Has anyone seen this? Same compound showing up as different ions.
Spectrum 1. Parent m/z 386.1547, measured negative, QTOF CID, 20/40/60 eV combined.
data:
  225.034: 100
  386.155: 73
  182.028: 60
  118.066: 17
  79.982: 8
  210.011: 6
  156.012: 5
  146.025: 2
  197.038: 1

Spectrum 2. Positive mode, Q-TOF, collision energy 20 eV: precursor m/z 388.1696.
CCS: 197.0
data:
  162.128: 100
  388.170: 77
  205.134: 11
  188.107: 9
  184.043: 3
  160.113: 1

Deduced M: 387.1620 from 386.1547 as [M-H]-; 387.1623 from 388.1696 as [M+H]+.
{"formula": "C20H25N3O3S", "fragments": "from the [M+H]+ precursor, 205.134 C12H17N2O+; 188.107 C12H14NO+; 162.128 C11H16N+", "name": "4-phenyl-N-[1-(3-sulfamoylphenyl)ethyl]piperidine-1-carboxamide", "smiles": "c1(C(C)NC(=O)N2CCC(c3ccccc3)CC2)cccc(S(N)(=O)=O)c1"}
